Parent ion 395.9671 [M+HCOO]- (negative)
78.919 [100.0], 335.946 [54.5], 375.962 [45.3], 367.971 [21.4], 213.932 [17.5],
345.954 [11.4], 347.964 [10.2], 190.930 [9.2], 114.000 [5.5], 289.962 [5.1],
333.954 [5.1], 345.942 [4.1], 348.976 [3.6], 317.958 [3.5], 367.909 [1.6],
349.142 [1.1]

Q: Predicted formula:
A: C15H8BrF2NO2
Q: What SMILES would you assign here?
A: O=C1c2ccccc2CC(=O)N1c1c(F)cc(Br)cc1F
Q: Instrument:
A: Bruker timsTOF Pro 2
Q: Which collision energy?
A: 20/40/60 eV combined
Q: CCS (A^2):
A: 175.3
